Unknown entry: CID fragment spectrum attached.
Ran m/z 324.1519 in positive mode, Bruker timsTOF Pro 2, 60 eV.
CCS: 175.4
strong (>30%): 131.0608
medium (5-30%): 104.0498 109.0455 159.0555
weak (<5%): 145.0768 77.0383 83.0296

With [M+H]+ as the ion type, we get M = 324.1519 - 1.0073 = 323.1446.
Of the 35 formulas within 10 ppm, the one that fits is C19H18FN3O (+3.8 ppm, RDBE 12).
Main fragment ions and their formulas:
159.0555 C9H7N2O+, loss of C10H12FN
131.0608 C8H7N2+, loss of C11H12FNO
109.0455 C7H6F+, loss of C12H13N3O; fluorobenzyl
104.0498 C7H6N+, loss of C12H13FN2O
Substructures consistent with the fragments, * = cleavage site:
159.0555 *C(=O)Cc1c[nH]c2ncccc12
131.0608 *Cc1c[nH]c2ncccc12
109.0455 *Cc1cccc(F)c1
Conclusion: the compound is O=C(Cc1c[nH]c2ncccc12)N(Cc1cccc(F)c1)C1CC1, formula C19H18FN3O.
